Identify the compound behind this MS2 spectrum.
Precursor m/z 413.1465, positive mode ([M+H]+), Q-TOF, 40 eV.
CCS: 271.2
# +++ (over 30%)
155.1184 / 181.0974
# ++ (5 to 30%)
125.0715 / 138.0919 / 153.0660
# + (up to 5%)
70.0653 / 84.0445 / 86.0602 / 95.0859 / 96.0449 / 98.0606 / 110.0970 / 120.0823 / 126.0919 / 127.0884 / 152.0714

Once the [M+H]+ adduct is accounted for, M = 413.1465 - 1.0073 = 412.1392 Da.
Of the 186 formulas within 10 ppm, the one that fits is C15H23F3N4O4S (0.0 ppm, RDBE 5).
Candidate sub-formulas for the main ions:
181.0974 C9H13N2O2+, loss of C6H11F3N2O2S
155.1184 C8H15N2O+, loss of C7H9F3N2O3S
153.0660 C7H9N2O2+, loss of C8H15F3N2O2S
138.0919 C8H12NO+, loss of C7H12F3N3O3S
126.0919 C7H12NO+, loss of C8H12F3N3O3S
125.0715 C6H9N2O+, loss of C9H15F3N2O3S
110.0970 C7H12N+, loss of C8H12F3N3O4S
96.0449 C5H6NO+, loss of C10H18F3N3O3S
Conclusion: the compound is O=C(NC1CCN(S(=O)(=O)C(F)(F)F)CC1)N1CCC(N2CCCC2=O)C1, formula C15H23F3N4O4S.
